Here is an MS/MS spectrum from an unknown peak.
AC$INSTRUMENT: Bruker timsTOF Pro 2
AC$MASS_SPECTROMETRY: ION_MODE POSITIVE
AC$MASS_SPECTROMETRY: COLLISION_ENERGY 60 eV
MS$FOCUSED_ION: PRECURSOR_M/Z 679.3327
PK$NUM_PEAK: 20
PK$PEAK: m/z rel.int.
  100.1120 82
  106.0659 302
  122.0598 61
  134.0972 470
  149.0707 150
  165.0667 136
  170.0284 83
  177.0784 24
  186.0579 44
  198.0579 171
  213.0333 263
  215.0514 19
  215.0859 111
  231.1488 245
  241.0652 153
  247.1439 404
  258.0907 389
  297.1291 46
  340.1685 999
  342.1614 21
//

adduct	[2M+H]+
formula	C16H25N3O3S
smiles	CN(C)S(=O)(=O)c1ccc(CNC(=O)NC2CCCCC2)cc1
